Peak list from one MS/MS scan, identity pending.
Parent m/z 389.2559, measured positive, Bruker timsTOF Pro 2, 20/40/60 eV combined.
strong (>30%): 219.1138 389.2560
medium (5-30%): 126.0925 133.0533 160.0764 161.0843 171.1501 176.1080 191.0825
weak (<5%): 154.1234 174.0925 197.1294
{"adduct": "[M+H]+", "neutral_mass": "388.2474", "precursor_ion": "C21H33N4O3+", "fragments": "219.1138 C12H15N2O2+, 191.0825 C10H11N2O2+, 176.1080 C11H14NO+, 174.0925 C11H12NO+, 171.1501 C9H19N2O+, 160.0764 C10H10NO+, 154.1234 C9H16NO+, 126.0925 C7H12NO+", "formula": "C21H32N4O3", "rdbe": "8", "groups": "amide, methoxy, aniline nitrogen, urea, benzene ring, piperidine, pyrrolidine", "smiles": "COc1ccccc1N1CCC(NC(=O)N2CCC(CC(=O)N(C)C)CC2)C1"}
